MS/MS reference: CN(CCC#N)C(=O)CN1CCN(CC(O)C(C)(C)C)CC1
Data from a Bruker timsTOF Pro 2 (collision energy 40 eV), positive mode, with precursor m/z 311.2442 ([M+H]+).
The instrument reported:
abundant (>30%) | 98.085,143.119,199.182
less abundant (5-30%) | 97.077,100.077,111.093,112.100,113.108,124.100,125.108,168.163,181.171,208.133,223.156,237.172,311.246
CCS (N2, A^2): 175.1
